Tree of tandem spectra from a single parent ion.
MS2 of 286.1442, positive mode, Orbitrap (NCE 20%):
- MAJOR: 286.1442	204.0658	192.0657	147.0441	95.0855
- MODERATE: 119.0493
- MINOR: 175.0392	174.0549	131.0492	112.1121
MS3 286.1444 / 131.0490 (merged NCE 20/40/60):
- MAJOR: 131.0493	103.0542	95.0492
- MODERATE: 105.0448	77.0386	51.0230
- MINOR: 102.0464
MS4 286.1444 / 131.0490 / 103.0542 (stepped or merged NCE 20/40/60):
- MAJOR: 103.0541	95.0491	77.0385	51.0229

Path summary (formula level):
C17H20NO3+, minus C8H13NO2 gives C9H7O+, minus CO gives C8H7+
ADDUCT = [M+H-H2O]+
FORMULA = C17H21NO4
SMILES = O=C1OC(C(=O)NCC2(O)CCCCC2)Cc2ccccc21
